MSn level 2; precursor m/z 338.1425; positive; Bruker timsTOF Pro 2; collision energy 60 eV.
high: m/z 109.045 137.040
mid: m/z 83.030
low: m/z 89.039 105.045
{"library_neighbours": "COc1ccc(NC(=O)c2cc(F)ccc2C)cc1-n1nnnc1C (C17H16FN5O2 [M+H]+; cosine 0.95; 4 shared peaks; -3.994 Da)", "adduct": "[M+H]+", "neutral_mass": "337.1339", "candidate_formulas": "C11H22F3NO7 (+1.1 ppm), C9H23Cl2F2N7 (-2.3 ppm), C10H18ClF2N9 (+3.1 ppm), C18H16FN5O (+4.0 ppm), C14H27NO4S2 (-8.7 ppm); 49 CHNOPSFCl formulas within 10 ppm", "formula": "C18H16FN5O", "fragments": "137.040 C8H6FO+, 109.045 C7H6F+", "diagnostic_ions": "109.045 = fluorobenzyl", "smiles": "Cc1cc(C(=O)N2CCn3c(nnc3-c3cccnc3)C2)ccc1F"}
